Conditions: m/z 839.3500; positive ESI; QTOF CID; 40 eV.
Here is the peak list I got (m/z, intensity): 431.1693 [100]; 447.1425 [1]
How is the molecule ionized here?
[2M+Na]+
Give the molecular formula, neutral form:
C22H24N4O4
